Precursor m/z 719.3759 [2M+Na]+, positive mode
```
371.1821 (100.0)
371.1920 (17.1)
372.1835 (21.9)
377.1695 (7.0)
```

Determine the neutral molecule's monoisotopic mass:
348.1950
What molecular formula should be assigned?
C21H24N4O
RDBE:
12
Instrument:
Bruker timsTOF Pro 2
CE:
20 eV
